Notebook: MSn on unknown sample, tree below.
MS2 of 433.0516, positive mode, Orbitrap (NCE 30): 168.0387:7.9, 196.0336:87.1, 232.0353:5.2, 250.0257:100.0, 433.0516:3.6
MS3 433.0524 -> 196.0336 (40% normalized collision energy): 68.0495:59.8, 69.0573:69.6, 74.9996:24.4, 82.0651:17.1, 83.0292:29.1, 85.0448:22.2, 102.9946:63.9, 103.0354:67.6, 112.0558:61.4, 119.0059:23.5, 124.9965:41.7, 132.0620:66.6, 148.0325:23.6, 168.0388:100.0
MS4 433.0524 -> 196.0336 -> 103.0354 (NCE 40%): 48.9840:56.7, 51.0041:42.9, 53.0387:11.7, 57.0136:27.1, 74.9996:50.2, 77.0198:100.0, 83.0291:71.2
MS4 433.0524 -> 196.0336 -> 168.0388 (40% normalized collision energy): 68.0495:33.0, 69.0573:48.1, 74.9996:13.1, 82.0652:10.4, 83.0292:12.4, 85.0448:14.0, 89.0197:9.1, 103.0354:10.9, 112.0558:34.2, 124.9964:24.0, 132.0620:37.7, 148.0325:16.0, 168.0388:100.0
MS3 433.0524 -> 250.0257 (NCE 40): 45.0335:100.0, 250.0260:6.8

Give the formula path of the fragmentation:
C14H15ClF5N4O2S+ -(C7H6F3N3OS)-> C7H9ClF2NO+ -(C2H4ClNO)-> C5H5F2+
C14H15ClF5N4O2S+ -(C7H6F3N3OS)-> C7H9ClF2NO+ -(CO)-> C6H9ClF2N+
C14H15ClF5N4O2S+ -(C6H8ClF2NO)-> C8H7F3N3OS+
Determine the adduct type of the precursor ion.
[M+H]+
Identify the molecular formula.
C14H14ClF5N4O2S
Molecule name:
Padsevonil
Proposed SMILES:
COCc1nn2c(CN3CC(CC(F)(F)Cl)CC3=O)c(C(F)(F)F)nc2s1
